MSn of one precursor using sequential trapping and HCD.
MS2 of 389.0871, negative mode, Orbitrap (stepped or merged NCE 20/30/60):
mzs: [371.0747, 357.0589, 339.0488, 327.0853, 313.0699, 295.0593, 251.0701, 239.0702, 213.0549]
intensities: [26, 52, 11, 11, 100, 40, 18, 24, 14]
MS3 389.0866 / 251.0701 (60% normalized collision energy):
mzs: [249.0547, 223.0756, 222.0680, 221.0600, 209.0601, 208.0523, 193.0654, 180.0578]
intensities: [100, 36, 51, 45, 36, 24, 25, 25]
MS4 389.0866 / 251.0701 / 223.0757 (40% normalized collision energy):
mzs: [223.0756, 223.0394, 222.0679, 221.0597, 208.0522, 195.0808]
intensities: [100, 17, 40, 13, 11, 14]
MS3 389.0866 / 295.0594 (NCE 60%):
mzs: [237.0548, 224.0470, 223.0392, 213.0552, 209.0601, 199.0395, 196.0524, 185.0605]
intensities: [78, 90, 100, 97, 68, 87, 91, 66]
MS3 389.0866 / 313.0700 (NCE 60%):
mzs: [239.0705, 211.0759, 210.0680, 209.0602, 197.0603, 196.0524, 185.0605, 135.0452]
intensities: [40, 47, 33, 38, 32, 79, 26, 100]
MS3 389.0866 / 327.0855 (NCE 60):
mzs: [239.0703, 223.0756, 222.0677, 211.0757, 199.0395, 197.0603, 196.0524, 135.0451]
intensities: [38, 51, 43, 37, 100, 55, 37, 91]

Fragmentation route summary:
C19H17O9-, minus C2H6O4 gives C17H11O5-
C19H17O9-, minus C2H4O3 gives C17H13O6-
C19H17O9-, minus CH2O3 gives C18H15O6-
Which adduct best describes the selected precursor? [M-H]-. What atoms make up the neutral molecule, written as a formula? C19H18O9. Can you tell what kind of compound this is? Depsides and depsidones. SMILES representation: C(O)c1c(O)cc(C)c2c1Oc1c(C)c(C(=O)O)c(O)c(COC)c1OC2=O.
